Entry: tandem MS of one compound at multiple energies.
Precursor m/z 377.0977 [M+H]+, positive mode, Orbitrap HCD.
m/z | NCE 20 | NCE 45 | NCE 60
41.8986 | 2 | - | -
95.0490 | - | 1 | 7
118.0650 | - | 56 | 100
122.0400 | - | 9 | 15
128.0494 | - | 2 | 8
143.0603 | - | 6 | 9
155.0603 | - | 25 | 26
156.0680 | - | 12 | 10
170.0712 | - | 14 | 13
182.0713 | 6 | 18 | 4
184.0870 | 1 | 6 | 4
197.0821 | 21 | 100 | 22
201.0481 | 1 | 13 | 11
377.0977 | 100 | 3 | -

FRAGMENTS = 155.0603 C10H7N2+
FORMULA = C19H13FN6S
SMILES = Cc1c(-c2nn3c(-c4cccc(F)c4)nnc3s2)cnn1-c1ccccc1
NAME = 3-(3-fluorophenyl)-6-(5-methyl-1-phenyl-1H-pyrazol-4-yl)[1,2,4]triazolo[3,4-b][1,3,4]thiadiazole
